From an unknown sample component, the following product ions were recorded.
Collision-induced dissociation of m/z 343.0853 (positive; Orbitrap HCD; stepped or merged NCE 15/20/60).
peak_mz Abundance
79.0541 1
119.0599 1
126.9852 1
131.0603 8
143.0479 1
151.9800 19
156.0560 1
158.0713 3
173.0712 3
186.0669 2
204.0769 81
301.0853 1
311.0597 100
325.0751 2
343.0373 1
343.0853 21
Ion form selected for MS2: [M+H]+
Provide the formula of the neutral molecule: C16H14N4O3S
Q: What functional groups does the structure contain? ester; amide; methoxy; benzene ring; thiophene
Please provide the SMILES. s1ccc(NC(=O)c2ncn(-c3ccc(C)cc3)n2)c1C(=O)OC
